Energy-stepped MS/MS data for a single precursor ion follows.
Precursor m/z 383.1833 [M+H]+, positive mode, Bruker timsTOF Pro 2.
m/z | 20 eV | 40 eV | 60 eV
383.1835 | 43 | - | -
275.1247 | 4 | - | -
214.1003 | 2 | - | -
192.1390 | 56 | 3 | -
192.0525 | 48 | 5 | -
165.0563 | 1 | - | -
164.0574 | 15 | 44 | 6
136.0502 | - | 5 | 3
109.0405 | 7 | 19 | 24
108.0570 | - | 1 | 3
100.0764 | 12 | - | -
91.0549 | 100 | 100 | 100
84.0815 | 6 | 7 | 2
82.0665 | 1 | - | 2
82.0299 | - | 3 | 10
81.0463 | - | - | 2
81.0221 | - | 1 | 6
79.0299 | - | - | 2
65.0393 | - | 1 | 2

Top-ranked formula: C19H22N6O3. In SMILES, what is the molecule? C(=O)(Cn1nnc2c(cnn2C)c1=O)N1CCC(OCc2ccccc2)CC1. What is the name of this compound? 3-{2-[4-(benzyloxy)piperidin-1-yl]-2-oxoethyl}-7-methyl-3H,4H,7H-pyrazolo[3,4-d][1,2,3]triazin-4-one.
